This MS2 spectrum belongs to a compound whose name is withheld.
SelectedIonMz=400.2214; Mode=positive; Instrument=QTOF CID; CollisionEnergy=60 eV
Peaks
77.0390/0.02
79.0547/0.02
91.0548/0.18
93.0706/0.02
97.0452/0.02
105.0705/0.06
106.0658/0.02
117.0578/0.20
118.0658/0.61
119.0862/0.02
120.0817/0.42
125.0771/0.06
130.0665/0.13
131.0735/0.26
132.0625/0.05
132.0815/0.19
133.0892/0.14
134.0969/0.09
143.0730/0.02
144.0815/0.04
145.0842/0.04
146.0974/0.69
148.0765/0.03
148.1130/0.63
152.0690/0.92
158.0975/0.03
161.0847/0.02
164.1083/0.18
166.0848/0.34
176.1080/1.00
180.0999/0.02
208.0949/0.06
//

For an [M+H]+ ion, the uncharged species has mass 400.2214 - 1.0073 = 399.2141 Da.
Accurate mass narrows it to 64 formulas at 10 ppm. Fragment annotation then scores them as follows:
C15H26FN9O3 -0.4 ppm, 100%
C16H30N7O3P -1.6 ppm, 100%
C20H28F3N3O2 +1.9 ppm, 100%
C17H30ClN7O2 -2.1 ppm, 100%
C18H25N9O2 +2.5 ppm, 100%
Fragment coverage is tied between C20H28F3N3O2 and C18H25N9O2; the assignment is C20H28F3N3O2 (+1.9 ppm, RDBE 7).
Going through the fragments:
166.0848 C7H11F3N+, loss of C13H18N2O2
152.0690 C6H9F3N+, loss of C14H20N2O2
131.0735 C9H9N+, loss of C11H20F3N2O2
117.0578 C8H7N+, loss of C12H22F3N2O2
91.0548 C7H7+, loss of C13H22F3N3O2; benzyl/tropylium
What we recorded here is 3,3-dimethyl-N-{[2-(morpholin-4-yl)phenyl]methyl}-4-(trifluoromethyl)piperidine-1-carboxamide, with formula C20H28F3N3O2 and SMILES CC1(C)CN(C(=O)NCc2ccccc2N2CCOCC2)CCC1C(F)(F)F.
